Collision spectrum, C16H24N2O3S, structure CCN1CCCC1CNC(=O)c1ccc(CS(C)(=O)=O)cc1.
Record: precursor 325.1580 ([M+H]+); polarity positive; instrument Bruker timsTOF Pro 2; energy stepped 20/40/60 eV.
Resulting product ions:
84.081	5
89.039	3
90.047	10
98.097	9
112.113	29
118.042	16
197.027	3
246.174	42
325.159	100
CCS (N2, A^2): 183.2
